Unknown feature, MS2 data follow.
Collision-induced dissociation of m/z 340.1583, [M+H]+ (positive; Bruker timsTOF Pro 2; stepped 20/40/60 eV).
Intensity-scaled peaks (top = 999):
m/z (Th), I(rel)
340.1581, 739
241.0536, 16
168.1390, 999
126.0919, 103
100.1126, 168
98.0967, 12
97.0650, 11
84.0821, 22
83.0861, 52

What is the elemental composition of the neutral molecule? C17H25NO4S. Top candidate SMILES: CC1CCN(C(=O)CCCOc2ccc(S(C)(=O)=O)cc2)CC1.
